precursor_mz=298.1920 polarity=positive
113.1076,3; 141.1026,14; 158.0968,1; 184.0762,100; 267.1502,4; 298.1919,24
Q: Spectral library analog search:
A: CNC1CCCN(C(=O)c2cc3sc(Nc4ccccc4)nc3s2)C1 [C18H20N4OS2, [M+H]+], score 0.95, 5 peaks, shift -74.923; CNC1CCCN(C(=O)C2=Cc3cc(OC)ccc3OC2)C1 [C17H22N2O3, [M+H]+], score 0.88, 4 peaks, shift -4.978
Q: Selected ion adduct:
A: [M+H]+
Q: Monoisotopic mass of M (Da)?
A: 297.1841
Q: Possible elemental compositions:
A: C18H23N3O (+2.1 ppm), C10H27N5O3S (+4.2 ppm), C14H29ClFNO2 (-7.9 ppm); 15 CHNOPSFCl formulas within 10 ppm
Q: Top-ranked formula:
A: C18H23N3O
Q: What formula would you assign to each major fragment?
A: 267.1502 C17H19N2O+; 184.0762 C12H10NO+; 141.1026 C7H13N2O+; 113.1076 C6H13N2+
Q: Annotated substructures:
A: amide, secondary amine, benzene ring, piperidine
Q: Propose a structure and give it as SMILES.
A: CNC1CCCN(C(=O)c2ccc(-c3ccccc3)n2C)C1
Q: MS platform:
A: Bruker timsTOF Pro 2
Q: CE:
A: 20 eV
Q: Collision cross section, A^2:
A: 177.3
